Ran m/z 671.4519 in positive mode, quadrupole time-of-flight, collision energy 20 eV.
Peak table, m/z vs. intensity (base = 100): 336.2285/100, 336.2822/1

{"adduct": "[2M+H]+", "formula": "C18H29N3O3"}
